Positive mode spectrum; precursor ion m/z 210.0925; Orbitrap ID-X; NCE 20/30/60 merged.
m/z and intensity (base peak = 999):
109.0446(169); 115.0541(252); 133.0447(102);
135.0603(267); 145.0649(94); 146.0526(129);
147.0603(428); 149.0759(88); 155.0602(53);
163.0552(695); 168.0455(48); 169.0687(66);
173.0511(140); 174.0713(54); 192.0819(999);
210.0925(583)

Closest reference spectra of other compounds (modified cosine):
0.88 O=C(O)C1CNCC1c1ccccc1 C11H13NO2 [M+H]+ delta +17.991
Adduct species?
[M+H]+
Exact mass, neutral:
209.0852
MolecularFormula:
C11H12FNO2
Can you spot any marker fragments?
109.0446 = fluorobenzyl
Q: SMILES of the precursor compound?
O=C(O)C1CNCC1c1cccc(F)c1
